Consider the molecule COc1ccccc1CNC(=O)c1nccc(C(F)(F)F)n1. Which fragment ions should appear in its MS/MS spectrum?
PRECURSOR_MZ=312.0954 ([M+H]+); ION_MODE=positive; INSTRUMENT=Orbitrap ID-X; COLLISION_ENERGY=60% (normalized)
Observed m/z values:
strong (>30%): 91.0539 [C7H7+]
medium (5-30%): 93.0696 [C7H9+] 109.0645 [C7H9O+] 119.0601 121.0645 [C8H9O+]
weak (<5%): 65.0383 [C5H5+] 107.0489 [C7H7O+] 165.0269
